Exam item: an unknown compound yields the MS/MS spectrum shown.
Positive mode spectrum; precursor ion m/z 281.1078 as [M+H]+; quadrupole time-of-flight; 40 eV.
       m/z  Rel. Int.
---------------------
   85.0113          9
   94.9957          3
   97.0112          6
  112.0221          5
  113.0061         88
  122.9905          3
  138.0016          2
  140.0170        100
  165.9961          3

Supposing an [M+H]+ ion, M works out to 281.1078 - 1.0073 = 280.1005 Da.
Accurate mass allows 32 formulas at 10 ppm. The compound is C12H16N4O2S (+4.0 ppm, 7 rings plus double bonds).
Candidate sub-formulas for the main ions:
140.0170 C6H6NOS+, loss of C6H11N3O
113.0061 C5H5OS+, loss of C7H12N4O
112.0221 C5H6NS+, loss of C7H11N3O2
97.0112 C5H5S+, loss of C7H12N4O2
85.0113 C4H5S+, loss of C8H12N4O2
Which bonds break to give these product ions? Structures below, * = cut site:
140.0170 *Cc1cc(C(N)=O)cs1
113.0061 *C(=O)c1csc(*)c1
112.0221 *NCc1cc(*)cs1
97.0112 *Cc1cc(*)cs1
Correct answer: c1(CNc2nnc(C(C)(C)C)o2)cc(C(N)=O)cs1 with formula C12H16N4O2S
